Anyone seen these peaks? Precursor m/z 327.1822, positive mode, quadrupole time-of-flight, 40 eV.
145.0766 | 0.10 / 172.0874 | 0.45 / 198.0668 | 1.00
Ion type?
[M+H]+
State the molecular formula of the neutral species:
C18H22N4O2
State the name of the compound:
1-[1-(oxan-4-yl)ethyl]-3-(2-phenylpyrimidin-5-yl)urea
Deduced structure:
CC(NC(=O)Nc1cnc(-c2ccccc2)nc1)C1CCOCC1
